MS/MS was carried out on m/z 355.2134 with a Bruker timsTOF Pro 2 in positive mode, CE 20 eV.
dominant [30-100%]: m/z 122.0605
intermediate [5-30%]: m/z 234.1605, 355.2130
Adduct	[M+H]+
Formula	C20H26N4O2
Smiles	CCc1[nH]ccc1C(=O)N1CC2CCCC2(c2nc(CC3CC3)no2)C1
